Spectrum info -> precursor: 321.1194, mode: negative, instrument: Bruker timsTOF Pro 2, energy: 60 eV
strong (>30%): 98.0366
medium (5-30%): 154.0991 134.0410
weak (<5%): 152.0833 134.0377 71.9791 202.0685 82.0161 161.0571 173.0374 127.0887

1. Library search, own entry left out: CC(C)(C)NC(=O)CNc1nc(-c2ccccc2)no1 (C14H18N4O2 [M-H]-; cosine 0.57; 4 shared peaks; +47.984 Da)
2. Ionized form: [M-H]-
3. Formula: C15H19FN4OS
4. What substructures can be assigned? amide, benzene ring, aryl fluoride
5. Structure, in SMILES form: CC(C)(C)NC(=O)CNc1nnc(Cc2ccc(F)cc2)s1
